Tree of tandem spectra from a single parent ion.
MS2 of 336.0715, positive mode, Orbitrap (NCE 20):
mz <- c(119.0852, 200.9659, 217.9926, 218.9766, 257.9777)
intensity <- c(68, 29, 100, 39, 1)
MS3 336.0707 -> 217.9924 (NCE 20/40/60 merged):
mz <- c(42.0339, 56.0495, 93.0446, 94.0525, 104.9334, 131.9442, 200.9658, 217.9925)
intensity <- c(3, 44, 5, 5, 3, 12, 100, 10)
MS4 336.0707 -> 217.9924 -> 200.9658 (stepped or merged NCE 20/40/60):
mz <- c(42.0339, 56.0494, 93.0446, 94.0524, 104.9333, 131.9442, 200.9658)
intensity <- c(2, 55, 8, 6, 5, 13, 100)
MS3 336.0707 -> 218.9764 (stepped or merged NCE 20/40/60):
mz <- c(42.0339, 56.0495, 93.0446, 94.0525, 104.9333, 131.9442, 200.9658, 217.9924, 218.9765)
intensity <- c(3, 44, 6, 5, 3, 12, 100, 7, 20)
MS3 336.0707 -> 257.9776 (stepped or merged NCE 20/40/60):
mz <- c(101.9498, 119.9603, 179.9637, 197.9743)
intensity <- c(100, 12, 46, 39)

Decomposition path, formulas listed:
C15H19BrN3O+ -(C9H10)-> C6H9BrN3O+ -(H3N)-> C6H6BrN2O+
{"adduct": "[M+H]+", "formula": "C15H18BrN3O", "name": "4-bromo-1,5-dimethyl-N-[1-(4-methylphenyl)ethyl]-1H-pyrazole-3-carboxamide", "smiles": "Cc1ccc(C(C)NC(=O)c2nn(C)c(C)c2Br)cc1"}
